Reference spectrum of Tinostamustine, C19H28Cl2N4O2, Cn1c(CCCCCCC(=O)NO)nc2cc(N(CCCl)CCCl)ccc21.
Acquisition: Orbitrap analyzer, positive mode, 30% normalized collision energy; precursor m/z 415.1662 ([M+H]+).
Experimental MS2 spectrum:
119.085	44%
135.080	3%
285.081	2%
285.172	6% C16H21N4O+
361.180	12% C19H26ClN4O+
397.157	100% C19H27Cl2N4O+
415.168	16% C19H29Cl2N4O2+
